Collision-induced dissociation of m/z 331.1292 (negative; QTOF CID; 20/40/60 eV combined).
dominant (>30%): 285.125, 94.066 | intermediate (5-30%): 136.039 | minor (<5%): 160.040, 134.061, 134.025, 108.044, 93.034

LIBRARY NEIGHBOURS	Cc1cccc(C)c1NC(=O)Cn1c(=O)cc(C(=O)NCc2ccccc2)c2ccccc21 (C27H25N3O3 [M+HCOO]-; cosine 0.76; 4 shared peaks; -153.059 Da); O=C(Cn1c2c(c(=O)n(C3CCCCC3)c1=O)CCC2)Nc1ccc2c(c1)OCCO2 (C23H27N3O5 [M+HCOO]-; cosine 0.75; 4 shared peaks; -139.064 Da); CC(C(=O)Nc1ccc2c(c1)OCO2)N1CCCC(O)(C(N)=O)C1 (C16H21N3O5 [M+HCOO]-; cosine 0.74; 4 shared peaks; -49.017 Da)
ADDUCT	[M+HCOO]-
FORMULA	C16H18N2O3
FRAGMENTS	285.125 C16H17N2O3-, 136.039 C7H6NO2-, 94.066 C6H8N-
SMILES	Cc1cc(C)c(C(=O)NCc2ccc3c(c2)OCCO3)[nH]1
